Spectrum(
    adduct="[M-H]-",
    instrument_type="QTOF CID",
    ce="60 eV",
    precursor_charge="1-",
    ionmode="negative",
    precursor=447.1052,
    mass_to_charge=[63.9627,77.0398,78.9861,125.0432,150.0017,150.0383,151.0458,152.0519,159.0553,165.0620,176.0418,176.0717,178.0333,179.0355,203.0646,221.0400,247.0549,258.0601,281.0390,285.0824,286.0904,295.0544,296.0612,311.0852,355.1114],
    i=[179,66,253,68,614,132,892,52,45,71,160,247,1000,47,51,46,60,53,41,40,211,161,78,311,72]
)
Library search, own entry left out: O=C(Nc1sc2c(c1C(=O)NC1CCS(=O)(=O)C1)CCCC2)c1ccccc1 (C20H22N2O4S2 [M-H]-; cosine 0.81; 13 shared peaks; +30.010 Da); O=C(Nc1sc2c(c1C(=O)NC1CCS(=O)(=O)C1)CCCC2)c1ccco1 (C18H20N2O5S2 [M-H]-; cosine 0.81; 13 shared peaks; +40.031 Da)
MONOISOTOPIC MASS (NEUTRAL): 448.1127
Possible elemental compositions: C21H24N2O5S2 (-0.4 ppm), C22H14F6N4 (+0.5 ppm), C17H17F5N6OS (+4.5 ppm), C15H18F2N6O8 (-6.6 ppm); 322 CHNOPSFCl formulas within 10 ppm
MolecularFormula: C21H24N2O5S2
What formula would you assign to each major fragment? 311.0852 C17H15N2O2S-; 295.0544 C16H11N2O2S-; 286.0904 C16H16NO2S-; 178.0333 C9H8NOS-; 176.0418 C9H8N2S-; 151.0458 C8H9NS-; 78.9861 CH3O2S-; 63.9627 O2S-
What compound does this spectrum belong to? N-(1,1-dioxo-1lambda6-thiolan-3-yl)-2-(2-methoxybenzamido)-4,5,6,7-tetrahydro-1-benzothiophene-3-carboxamide
Which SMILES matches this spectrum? COc1ccccc1C(=O)Nc1sc2c(c1C(=O)NC1CCS(=O)(=O)C1)CCCC2
